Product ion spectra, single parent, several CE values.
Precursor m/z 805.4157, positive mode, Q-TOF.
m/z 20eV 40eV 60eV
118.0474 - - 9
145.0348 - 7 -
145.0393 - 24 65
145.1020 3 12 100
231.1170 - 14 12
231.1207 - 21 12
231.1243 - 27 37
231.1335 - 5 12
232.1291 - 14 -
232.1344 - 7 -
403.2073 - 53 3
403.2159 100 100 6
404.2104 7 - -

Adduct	[2M+H]+
Fragments	231.1243 C12H15N4O+; 145.1020 C11H13+; 145.0393 C8H5N2O+
Formula	C24H26N4O2
Smiles	Cc1ccccc1C1(C(=O)N2CCN(C(=O)c3ccc4[nH]cnc4c3)CC2)CCC1
Name	5-{4-[1-(2-methylphenyl)cyclobutanecarbonyl]piperazine-1-carbonyl}-1H-1,3-benzodiazole
